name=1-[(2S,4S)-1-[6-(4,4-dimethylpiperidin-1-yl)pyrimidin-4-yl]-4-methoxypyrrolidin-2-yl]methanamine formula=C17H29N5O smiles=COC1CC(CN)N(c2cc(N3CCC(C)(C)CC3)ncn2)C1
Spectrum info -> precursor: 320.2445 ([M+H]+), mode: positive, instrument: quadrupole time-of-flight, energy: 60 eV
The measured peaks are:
148.078  37, 161.084  36 <C8H9N4+>, 219.125  24 <C11H15N4O+>, 219.161  100 <C12H19N4+>, 231.161  96 <C13H19N4+>, 247.157  62 <C13H19N4O+>, 271.192  64 <C16H23N4+>, 303.219  61 <C17H27N4O+>
Ion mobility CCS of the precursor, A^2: 183.7
